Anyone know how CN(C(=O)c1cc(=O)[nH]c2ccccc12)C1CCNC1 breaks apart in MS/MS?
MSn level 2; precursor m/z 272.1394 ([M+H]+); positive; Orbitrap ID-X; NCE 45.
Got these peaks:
56.0494	3	C3H6N+
68.0493	8	C4H6N+
70.0650	46	C4H8N+
72.0680	4	C3H8N2+
82.0650	3	C5H8N+
84.0806	3	C5H10N+
98.0837	5	C5H10N2+
99.0552	9	C4H7N2O+
99.0915	14	C5H11N2+
116.0494	80	C8H6N+
144.0443	88	C9H6NO+
146.0600	22	C9H8NO+
162.0548	3
172.0394	100	C10H6NO2+
203.0816	7	C11H11N2O2+
226.0977	3	C13H12N3O+
